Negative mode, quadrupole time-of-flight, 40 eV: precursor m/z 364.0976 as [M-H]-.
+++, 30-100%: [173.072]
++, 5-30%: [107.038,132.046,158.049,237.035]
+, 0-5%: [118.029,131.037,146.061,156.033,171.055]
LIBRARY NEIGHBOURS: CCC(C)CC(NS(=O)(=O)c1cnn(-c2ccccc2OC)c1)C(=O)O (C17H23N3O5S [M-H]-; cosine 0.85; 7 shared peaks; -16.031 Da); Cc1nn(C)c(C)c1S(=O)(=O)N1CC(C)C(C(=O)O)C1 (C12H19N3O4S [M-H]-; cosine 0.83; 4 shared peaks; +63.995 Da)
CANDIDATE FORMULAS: C16H19N3O5S (+0.9 ppm), C9H13F6N7O2 (+3.8 ppm), C15H22Cl2FN3O2 (-6.7 ppm), C11H23Cl2F2N5S (+8.1 ppm), C13H23N3O5S2 (-8.3 ppm); 108 CHNOPSFCl formulas within 10 ppm
FORMULA: C16H19N3O5S
SMILES: c1ccc(OC)c(-n2cc(S(=O)(=O)N3CCCCC3C(=O)O)cn2)c1
